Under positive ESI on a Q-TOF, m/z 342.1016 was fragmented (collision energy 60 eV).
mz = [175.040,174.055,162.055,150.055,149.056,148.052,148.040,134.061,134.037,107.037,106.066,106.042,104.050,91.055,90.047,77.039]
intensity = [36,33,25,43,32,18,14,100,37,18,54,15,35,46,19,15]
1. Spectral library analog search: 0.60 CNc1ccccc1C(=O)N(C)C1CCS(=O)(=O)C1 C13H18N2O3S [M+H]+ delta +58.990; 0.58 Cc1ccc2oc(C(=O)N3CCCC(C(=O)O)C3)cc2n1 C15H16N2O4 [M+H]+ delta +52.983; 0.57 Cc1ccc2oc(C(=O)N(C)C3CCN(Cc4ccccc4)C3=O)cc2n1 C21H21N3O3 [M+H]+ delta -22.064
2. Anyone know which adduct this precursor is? [M+H]+
3. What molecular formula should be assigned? C15H19NO6S
4. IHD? 7
5. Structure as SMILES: COc1cc(NC(=O)CS(=O)(=O)C2CCCC2)ccc1C(=O)O
